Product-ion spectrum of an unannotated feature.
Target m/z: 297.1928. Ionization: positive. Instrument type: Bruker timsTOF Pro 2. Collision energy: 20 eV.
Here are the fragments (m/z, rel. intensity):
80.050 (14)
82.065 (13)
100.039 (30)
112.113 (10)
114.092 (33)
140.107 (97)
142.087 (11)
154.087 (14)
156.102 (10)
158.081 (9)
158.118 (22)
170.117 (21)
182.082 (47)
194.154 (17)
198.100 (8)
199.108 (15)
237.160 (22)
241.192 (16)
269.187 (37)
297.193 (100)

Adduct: [M+H]+
Fragments: 114.092 C6H12NO+; 100.039 C4H6NO2+; 80.050 C5H6N+
Formula: C14H24N4O3
Smiles: C(CC(C)C)n1cc(C(=O)N2CC(OC)CC2CO)nn1
